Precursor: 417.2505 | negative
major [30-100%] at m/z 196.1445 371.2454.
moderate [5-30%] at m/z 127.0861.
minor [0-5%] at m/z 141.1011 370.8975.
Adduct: [M+HCOO]-
Neutral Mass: 372.2525
Formula: C21H32N4O2
Neutral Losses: CH2O2 (formic acid from the adduct) to 371.2454
Rdbe: 8
Groups: amide, tertiary amine, urea, benzene ring, piperazine, pyrrolidine
Smiles: c1(C)cccc(C)c1CCNC(=O)N1CCN(C(=O)C2CCCN2C)CC1
Instrument: Bruker timsTOF Pro 2
Collision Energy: 20/40/60 eV combined
Ccs: 212.3
